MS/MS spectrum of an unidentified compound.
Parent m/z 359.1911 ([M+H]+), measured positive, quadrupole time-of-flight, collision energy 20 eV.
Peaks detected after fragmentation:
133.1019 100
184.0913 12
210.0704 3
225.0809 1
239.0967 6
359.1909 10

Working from [M+H]+: M = 359.1911 - 1.0073 = 358.1838 Da.
Candidate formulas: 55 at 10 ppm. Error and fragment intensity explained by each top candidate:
C14H21F3N8 -0.8 ppm, 100%
C19H26N4OS +3.0 ppm, 100%
C11H22N10O4 +3.6 ppm, 100%
C15H26N4O6 -3.9 ppm, 100%
C18H30O5S +6.8 ppm, 100%
Equal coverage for C19H26N4OS and C14H21F3N8 in the MS/MS; the formula we report is C19H26N4OS (+3.0 ppm, RDBE 9).
Assign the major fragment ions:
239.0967 C10H15N4OS+, loss of C9H12
184.0913 C8H14N3S+, loss of C11H13NO
133.1019 C10H13+, loss of C9H14N4OS
Annotation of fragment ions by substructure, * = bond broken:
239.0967 *CNC(=O)N1CCN(c2nc(C)cs2)CC1
184.0913 *N1CCN(c2nc(C)cs2)CC1
133.1019 *Cc1c(C)cc(C)cc1C
Confirmed: Cc1cc(C)c(CNC(=O)N2CCN(c3nc(C)cs3)CC2)c(C)c1 (C19H26N4OS).
